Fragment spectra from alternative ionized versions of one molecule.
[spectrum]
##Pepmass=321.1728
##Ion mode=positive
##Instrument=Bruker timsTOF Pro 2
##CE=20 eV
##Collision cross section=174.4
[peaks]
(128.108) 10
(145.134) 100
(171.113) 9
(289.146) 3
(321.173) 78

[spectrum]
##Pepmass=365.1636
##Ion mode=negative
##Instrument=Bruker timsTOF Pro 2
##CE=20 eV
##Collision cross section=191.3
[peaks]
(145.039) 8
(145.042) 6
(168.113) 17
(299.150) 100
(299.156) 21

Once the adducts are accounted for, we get 320.1655 from 321.1728 as [M+H]+; 320.1654 from 365.1636 as [M+HCOO]-.
Q: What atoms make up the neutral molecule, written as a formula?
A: C16H21FN4O2
Q: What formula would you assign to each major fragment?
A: from the [M+HCOO]- precursor, 299.150 C16H19N4O2-; 168.113 C8H14N3O-; 145.039 C8H5N2O-
Q: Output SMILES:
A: COCCN1CCC(NC(=O)NCc2cc(C#N)ccc2F)C1
Q: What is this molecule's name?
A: 1-[(5-cyano-2-fluorophenyl)methyl]-3-[1-(2-methoxyethyl)pyrrolidin-3-yl]urea
